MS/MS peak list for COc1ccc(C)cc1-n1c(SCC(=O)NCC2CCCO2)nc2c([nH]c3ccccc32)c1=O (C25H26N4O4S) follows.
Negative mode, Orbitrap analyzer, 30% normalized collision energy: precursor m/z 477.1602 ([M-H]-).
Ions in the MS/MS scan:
# 30-100%
335.074
# 5-30%
57.975 / 304.055 / 314.097 / 477.161
